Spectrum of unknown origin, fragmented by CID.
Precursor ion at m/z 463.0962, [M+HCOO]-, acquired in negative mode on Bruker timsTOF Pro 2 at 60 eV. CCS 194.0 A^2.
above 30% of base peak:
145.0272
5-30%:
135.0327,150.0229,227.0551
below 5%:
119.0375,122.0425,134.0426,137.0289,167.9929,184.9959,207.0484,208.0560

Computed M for [M+HCOO]-: 463.0962 - 44.9982 = 418.0980
Elemental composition C18H18F4N2O3S (+1.4 ppm, RDBE 9), picked from 255 formulas within 10 ppm.
Consistent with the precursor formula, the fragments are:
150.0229 C4H8NO3S-, loss of C15H11F4NO2
145.0272 C7H4F3-, loss of C12H15FN2O5S
Structure: O=S(=O)(c1cc(NCc2ccccc2C(F)(F)F)ccc1F)N1CCOCC1 (C18H18F4N2O3S).
